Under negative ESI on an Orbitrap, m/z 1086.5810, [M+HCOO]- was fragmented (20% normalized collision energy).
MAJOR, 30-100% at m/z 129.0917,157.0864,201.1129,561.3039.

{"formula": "C53H87NO19", "precursor_ion": "C54H88NO21-", "fragments": "201.1129 C10H17O4-; 157.0864 C8H13O3-; 129.0917 C7H13O2-", "class": "Organic oxygen compounds > Organooxygen compounds > Carbohydrates and carbohydrate conjugates", "np_class": "Polyketides; Macrolides; Tylosins", "smiles": "CCC1OC(=O)CC(OC(C)=O)C(C)C(OC2OC(C)C(OC3CC(C)(O)C(OC(=O)CC(C)C)C(C)O3)C(N(C)C)C2O)C(CC=O)CC(C)C(=O)C=CC(C)=CC1COC1OC(C)C(O)C(OC)C1OC", "name": "Tylvalosin", "reported_from": "Streptomyces thermotolerans"}
